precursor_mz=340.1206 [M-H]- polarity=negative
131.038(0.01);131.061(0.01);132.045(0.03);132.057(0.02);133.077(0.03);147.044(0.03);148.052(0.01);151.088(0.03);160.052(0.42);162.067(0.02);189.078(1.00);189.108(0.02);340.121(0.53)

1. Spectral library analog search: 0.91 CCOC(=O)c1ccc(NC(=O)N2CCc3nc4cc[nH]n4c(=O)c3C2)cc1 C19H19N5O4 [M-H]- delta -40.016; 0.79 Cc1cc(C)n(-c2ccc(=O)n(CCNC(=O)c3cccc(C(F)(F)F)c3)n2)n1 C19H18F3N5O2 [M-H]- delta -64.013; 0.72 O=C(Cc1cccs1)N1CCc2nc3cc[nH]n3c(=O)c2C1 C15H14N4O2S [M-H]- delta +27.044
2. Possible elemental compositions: C12H25ClN3O4P (+2.2 ppm), C10H24N5O4PS (-2.3 ppm), C17H16FN5O2 (-2.7 ppm), C19H20ClN3O (-4.7 ppm); 28 CHNOPSFCl formulas within 5 ppm
3. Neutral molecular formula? C17H16FN5O2
4. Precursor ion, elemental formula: C17H15FN5O2-
5. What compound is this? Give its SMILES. O=C(NCc1ccc(F)cc1)N1CCc2nc3cc[nH]n3c(=O)c2C1
6. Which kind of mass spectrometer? Orbitrap ID-X
7. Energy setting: stepped or merged NCE 20/30/60
